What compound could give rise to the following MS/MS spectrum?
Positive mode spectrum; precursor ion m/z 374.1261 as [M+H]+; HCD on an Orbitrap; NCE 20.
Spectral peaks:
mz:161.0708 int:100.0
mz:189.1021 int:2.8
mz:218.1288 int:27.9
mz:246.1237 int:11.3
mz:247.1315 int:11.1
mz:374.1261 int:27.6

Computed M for [M+H]+: 374.1261 - 1.0073 = 373.1188
Taking C19H20ClN3O3 from the 52 candidates at 5 ppm (-1.3 ppm error, RDBE 11).
Key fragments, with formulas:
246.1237 C13H16N3O2+, loss of C6H5ClO
218.1288 C12H16N3O+, loss of C7H5ClO2
161.0708 C9H9N2O+, loss of C10H12ClNO2
Proposed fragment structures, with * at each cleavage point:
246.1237 *C(C)(C)C(=O)NCc1cc(-c2ccco2)n(C)n1
161.0708 *Cc1cc(-c2ccco2)n(C)n1
Formula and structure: C19H20ClN3O3; Cn1nc(CNC(=O)C(C)(C)Oc2ccc(Cl)cc2)cc1-c1ccco1
